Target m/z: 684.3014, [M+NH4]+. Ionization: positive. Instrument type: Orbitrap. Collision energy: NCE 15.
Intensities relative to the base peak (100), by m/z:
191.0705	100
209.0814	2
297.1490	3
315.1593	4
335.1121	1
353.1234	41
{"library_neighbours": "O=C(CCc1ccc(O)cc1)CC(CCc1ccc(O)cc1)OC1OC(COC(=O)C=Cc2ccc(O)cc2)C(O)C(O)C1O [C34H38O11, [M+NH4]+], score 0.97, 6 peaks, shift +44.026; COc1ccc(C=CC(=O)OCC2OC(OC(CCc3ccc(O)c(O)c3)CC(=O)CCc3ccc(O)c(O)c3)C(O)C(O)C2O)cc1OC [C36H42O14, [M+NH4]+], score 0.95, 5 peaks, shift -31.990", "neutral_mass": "666.2676", "formula": "C36H42O12", "fragments": "353.1234 C17H21O8+, 315.1593 C19H23O4+, 297.1490 C19H21O3+, 191.0705 C11H11O3+", "groups": "ester, ketone, phenol, alcohol, methoxy, glycoside, benzene ring", "smiles": "COc1ccc(C=CC(=O)OCC2OC(OC(CCc3ccc(O)cc3)CC(=O)CCc3ccc(O)cc3)C(O)C(O)C2O)cc1OC"}
